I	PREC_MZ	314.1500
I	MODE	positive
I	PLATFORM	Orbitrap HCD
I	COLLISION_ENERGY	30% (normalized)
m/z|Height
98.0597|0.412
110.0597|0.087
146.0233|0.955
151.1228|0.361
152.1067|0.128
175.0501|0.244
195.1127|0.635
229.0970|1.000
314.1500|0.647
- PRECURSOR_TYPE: [M+H]+
- Molecular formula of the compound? C17H19N3O3
- Can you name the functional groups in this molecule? amide, lactam, pyridine, piperidine, furan
- Structural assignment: O=C(c1cc2ncccc2o1)N1CCCC(N2CCCC2=O)C1
